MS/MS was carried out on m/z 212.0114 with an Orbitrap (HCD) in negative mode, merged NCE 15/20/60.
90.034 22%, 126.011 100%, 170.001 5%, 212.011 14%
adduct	[M-H]-
candidate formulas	C7H4FN3O4 (+0.4 ppm), C8H8NO4P (-2.0 ppm), C9H8ClNO3 (-2.8 ppm); 6 CHNOPSFCl formulas within 5 ppm
formula	C9H8ClNO3
fragments	170.001 C7H5ClNO2-, 126.011 C6H5ClN-, 90.034 C6H4N-
smiles	CC(=O)Nc1c(Cl)cccc1C(=O)O
